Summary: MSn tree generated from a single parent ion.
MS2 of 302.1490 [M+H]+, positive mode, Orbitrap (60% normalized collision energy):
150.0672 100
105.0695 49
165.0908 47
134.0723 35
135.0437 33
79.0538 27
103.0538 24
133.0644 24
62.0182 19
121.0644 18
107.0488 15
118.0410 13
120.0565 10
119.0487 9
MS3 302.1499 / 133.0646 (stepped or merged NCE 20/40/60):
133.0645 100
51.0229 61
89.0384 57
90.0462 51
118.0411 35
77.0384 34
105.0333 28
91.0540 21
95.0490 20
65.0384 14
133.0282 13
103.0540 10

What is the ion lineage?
C16H20N3O3+, minus C7H11N3O2 gives C9H9O+
{"formula": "C16H19N3O3", "smiles": "COc1ccc(CCNC(=O)c2cncc(C)n2)cc1OC"}
